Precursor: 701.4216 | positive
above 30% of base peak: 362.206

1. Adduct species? [2M+Na]+
2. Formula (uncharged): C17H29N3O4
3. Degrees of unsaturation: 5
4. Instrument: Bruker timsTOF Pro 2
5. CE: stepped 20/40/60 eV
6. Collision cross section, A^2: 261.8
